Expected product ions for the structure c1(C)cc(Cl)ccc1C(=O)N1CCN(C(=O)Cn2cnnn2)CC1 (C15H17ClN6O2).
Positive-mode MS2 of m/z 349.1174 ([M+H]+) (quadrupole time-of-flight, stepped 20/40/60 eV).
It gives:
m/z | 相対強度 | 帰属
---: | ---: | ---:
89.0392 | 7 | C7H5+
99.0001 | 4 | 
125.0156 | 46 | C7H6Cl+
153.0109 | 100 | C8H6ClO+
251.0946 | 2 | C13H16ClN2O+
264.0904 | 2 | 
